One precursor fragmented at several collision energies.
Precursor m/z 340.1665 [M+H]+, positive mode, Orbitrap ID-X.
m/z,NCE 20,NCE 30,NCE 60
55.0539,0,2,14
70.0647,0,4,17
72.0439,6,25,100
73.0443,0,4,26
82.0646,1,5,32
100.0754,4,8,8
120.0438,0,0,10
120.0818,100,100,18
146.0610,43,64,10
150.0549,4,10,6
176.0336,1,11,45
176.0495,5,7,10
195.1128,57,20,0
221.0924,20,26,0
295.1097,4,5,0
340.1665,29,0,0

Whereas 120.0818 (C5H11FNO+) is the most intense fragment under gentle conditions, 72.0439 (C3H6NO+) prevails under harsh ones.
Fragments: 221.0924 C11H13N2O3+, 195.1128 C10H15N2O2+, 176.0336 C9H6NO3+, 150.0549 C8H8NO2+, 146.0610 C6H9FNO2+, 120.0818 C5H11FNO+, 120.0438 C7H6NO+, 82.0646 C5H8N+
Formula: C16H22FN3O4
Smiles: COc1cc(C(=O)N(C)C)ccc1NC(=O)N1CCC(F)(CO)C1
